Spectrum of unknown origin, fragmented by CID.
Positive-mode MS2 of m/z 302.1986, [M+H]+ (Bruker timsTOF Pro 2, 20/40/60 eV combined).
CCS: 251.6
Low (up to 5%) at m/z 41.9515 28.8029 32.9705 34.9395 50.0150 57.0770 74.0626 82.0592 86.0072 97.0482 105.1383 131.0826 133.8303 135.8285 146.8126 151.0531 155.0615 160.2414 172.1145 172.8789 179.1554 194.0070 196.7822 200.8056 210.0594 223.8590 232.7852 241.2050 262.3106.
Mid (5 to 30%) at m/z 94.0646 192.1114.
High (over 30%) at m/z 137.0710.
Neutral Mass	301.1903
Precursor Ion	C16H24N5O+
Fragments	137.0710 C7H9N2O+, 94.0646 C6H8N+
Formula	C16H23N5O
Rdbe	8
Groups	amide, piperidine, pyrazole
Smiles	c1(C(=O)N2CCCCC2c2ccnn2C)c(C)nn(C)c1C
Name	2-(1-methyl-1H-pyrazol-5-yl)-1-(1,3,5-trimethyl-1H-pyrazole-4-carbonyl)piperidine
